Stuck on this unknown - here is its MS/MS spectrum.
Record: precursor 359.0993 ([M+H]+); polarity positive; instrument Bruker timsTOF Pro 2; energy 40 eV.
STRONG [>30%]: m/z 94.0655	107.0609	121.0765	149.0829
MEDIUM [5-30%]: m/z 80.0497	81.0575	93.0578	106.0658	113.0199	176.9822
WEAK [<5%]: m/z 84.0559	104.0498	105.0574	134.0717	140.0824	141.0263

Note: [M+H]+ assumed; M = 359.0993 - 1.0073 = 358.0920 Da.
Of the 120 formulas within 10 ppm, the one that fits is C14H16F2N4O3S (+2.5 ppm, RDBE 8).
Annotated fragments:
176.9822 C6H3F2O2S+, loss of C8H14N4O
140.0824 C6H10N3O+, loss of C8H7F2NO2S
134.0717 C7H8N3+, loss of C7H9F2NO3S
121.0765 C7H9N2+, loss of C7H8F2N2O3S
113.0199 C6H3F2+, loss of C8H14N4O3S
107.0609 C6H7N2+, loss of C8H10F2N2O3S
80.0497 C5H6N+, loss of C9H11F2N3O3S
Structure: COC1CN(S(=O)(=O)c2cccc(F)c2F)CC1c1cn(C)nn1 (C14H16F2N4O3S).
